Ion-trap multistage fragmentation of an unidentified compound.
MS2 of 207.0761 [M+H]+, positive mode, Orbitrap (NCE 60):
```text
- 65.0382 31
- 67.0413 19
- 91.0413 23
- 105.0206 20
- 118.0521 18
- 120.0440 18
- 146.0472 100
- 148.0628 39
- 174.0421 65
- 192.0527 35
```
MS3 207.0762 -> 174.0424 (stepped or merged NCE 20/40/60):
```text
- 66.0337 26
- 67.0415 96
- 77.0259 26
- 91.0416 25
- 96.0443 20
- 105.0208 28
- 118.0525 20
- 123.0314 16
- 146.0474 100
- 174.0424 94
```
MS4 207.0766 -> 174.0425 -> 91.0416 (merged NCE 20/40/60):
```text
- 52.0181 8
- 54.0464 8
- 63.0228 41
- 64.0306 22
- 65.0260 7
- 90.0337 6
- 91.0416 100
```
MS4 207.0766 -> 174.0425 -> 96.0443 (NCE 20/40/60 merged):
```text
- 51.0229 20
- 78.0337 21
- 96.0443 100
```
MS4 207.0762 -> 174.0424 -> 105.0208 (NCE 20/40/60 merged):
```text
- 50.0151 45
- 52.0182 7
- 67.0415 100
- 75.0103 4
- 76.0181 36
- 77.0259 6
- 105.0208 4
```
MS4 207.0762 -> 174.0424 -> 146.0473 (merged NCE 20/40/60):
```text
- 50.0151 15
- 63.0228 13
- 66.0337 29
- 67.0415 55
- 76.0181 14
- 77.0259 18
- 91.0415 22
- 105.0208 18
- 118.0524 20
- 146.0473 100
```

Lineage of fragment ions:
C10H11N2O3+ -(CH5O)-> C9H6N2O2+ -(C3HNO2)-> C6H5N+
C10H11N2O3+ -(CH5O)-> C9H6N2O2+ -(CO)-> C8H6N2O+
FORMULA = C10H10N2O3
SMILES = CN(C)c1nc2cccc(C(=O)O)c2o1
